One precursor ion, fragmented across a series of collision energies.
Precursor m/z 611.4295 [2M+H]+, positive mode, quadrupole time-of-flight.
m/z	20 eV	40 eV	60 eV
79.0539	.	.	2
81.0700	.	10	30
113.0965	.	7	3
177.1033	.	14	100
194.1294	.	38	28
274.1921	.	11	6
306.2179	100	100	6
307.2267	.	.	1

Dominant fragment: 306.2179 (C17H28N3O2+) at low energy, 177.1033 (C10H13N2O+) at high energy.
Q: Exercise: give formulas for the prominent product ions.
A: 306.2179 C17H28N3O2+, 274.1921 C16H24N3O+, 194.1294 C10H16N3O+, 177.1033 C10H13N2O+, 81.0700 C6H9+
Q: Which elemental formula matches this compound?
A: C17H27N3O2
Q: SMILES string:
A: COC1CCC(NC(=O)c2cc(C3CCCCC3)n[nH]2)CC1
